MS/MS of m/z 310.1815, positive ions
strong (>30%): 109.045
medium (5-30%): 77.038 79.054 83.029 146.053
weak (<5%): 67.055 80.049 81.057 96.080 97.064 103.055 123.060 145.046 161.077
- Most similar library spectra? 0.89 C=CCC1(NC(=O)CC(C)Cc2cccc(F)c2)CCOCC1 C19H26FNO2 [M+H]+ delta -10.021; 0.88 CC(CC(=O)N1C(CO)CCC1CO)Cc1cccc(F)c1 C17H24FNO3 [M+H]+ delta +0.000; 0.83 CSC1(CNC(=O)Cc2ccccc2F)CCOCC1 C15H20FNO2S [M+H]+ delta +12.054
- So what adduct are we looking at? [M+H]+
- Possible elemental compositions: C17H24FNO3 (+0.7 ppm), C10H24FN7OS (-1.6 ppm), C12H25ClFN5O (+3.4 ppm), C15H23F4NO (+8.6 ppm), C10H27N7S2 (-8.8 ppm); 19 CHNOPSFCl formulas within 10 ppm
- Which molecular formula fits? C17H24FNO3
- Annotate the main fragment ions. 161.077 C11H10F+; 146.053 C10H7F+; 109.045 C7H6F+; 79.054 C6H7+; 77.038 C6H5+
- Putative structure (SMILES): c1(F)cccc(CC(C)CC(=O)NC2CC(CO)(CO)C2)c1
- Can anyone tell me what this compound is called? N-[3,3-bis(hydroxymethyl)cyclobutyl]-4-(3-fluorophenyl)-3-methylbutanamide
- MS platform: Bruker timsTOF Pro 2
- Which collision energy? 60 eV
- CCS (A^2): 170.7
